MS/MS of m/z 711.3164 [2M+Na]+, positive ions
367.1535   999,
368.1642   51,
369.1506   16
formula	C18H21FN4O2
instrument	Bruker timsTOF Pro 2
collision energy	40 eV
ccs	258.7
